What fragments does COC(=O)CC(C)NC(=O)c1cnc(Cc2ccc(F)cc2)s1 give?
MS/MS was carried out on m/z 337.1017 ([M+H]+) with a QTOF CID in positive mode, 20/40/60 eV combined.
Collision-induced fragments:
high, > 30 % | 337.102; 98.007
mid, 5–30 % | 263.065; 220.023; 194.044; 192.028; 109.046
low, ≤ 5 % | 167.028
CCS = 183.5
